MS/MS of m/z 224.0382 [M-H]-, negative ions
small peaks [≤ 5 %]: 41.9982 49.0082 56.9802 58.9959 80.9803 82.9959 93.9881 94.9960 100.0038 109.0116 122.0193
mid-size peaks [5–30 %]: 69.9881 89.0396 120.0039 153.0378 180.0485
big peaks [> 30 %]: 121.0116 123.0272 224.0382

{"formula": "C10H11NO3S", "fragments": "180.0485 C9H10NOS-; 153.0378 C8H9OS-; 123.0272 C7H7S-; 122.0193 C7H6S-; 121.0116 C7H5S-; 120.0039 C7H4S-; 109.0116 C6H5S-; 93.9881 C5H2S-", "rdbe": "6", "smiles": "O=C(O)CNC(=O)c1cc2c(s1)CCC2", "name": "2-{4H,5H,6H-cyclopenta[b]thiophen-2-ylformamido}acetic acid", "instrument": "Orbitrap ID-X, MSn scans merged into one pseudo-MS2", "collision_energy": "stepped or merged NCE 20/30/40/60"}
